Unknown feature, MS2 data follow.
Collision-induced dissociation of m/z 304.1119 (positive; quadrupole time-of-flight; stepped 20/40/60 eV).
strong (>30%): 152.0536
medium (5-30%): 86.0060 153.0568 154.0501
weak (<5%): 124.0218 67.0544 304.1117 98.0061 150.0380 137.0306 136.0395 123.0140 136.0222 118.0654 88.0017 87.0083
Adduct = [M+H]+
Formula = C15H17N3O2S
Smiles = O=C(NC1(c2nccs2)CCCC1)c1cc(C2CC2)on1
Name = 5-cyclopropyl-N-[1-(1,3-thiazol-2-yl)cyclopentyl]-1,2-oxazole-3-carboxamide
